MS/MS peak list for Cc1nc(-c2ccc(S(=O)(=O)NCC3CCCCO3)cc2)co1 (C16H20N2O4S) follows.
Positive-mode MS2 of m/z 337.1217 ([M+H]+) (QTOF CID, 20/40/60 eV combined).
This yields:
158.061   100% C10H8NO+
222.023   41% C10H8NO3S+
239.049   29% C10H11N2O3S+
337.122   27% C16H21N2O4S+
89.039   27%
81.070   18% C6H9+
98.097   16% C6H12N+
160.075   15% C10H10NO+
Ion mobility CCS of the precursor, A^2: 192.2
